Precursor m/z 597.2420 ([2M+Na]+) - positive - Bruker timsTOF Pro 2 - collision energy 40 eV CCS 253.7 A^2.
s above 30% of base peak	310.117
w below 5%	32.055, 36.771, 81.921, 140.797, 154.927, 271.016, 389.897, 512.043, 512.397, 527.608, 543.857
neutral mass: 287.1270
formula: C15H17N3O3
fragments: 310.117 C15H17N3NaO3+
rdbe: 9
